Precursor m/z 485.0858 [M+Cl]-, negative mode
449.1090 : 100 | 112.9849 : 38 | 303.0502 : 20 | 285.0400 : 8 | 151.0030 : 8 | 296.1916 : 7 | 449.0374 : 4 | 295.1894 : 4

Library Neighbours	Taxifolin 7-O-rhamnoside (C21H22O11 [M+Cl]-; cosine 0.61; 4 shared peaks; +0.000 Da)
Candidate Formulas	C21H22O11 (+0.4 ppm), C17H24ClF5N2O2S (-0.7 ppm), C20H23ClF4N2OS (+1.8 ppm), C15H23FN6O5S2 (+1.9 ppm), C18H26Cl2FN4O2P (+2.1 ppm); 162 CHNOPSFCl formulas within 5 ppm
Formula	C21H22O11
Precursor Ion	C21H22ClO11-
Fragments	449.1090 C21H21O11-, 303.0502 C15H11O7-, 285.0400 C15H9O6-, 151.0030 C7H3O4-
Class	Phenylpropanoids and polyketides > Flavonoids > Flavonoid glycosides
Smiles	CC1OC(OC2C(=O)c3c(O)cc(O)cc3OC2c2ccc(O)c(O)c2)C(O)C(O)C1O
Reported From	Smilax glabra, Vitis vinifera, among others
Instrument	Orbitrap ID-X
Collision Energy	NCE 15
